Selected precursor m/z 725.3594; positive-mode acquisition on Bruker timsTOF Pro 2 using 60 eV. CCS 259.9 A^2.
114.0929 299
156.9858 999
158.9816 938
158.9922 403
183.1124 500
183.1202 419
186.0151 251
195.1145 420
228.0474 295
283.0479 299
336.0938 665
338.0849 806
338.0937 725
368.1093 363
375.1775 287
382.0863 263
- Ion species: [2M+Na]+
- Elemental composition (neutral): C19H26FNO4
- Which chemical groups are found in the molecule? amide; benzene ring; aryl fluoride
- Resolved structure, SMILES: CCOC1CC(NC(=O)COc2cc(C)ccc2F)C12CCOCC2
- Record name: N-[(1R,3R)-3-ethoxy-7-oxaspiro[3.5]nonan-1-yl]-2-(2-fluoro-5-methylphenoxy)acetamide
